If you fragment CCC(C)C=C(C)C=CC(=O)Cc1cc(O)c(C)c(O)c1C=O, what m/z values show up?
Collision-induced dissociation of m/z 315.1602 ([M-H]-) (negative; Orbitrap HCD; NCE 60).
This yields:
Dominant [above 30% of base peak] at m/z 81.0343, 137.0605.
Intermediate [5-30%] at m/z 41.0030, 95.0499, 119.0500, 121.0656, 136.0527, 163.0398, 165.0553, 171.0812, 173.0604, 175.0397, 189.0553, 191.0345, 253.0857, 267.1016.
